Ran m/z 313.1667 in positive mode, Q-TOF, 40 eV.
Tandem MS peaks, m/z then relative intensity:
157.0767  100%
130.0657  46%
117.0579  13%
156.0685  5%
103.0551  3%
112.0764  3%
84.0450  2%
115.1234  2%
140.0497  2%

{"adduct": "[M+H]+", "formula": "C17H20N4O2", "smiles": "CCN1CC(C(=O)NCc2ccccc2-n2cccn2)CC1=O"}
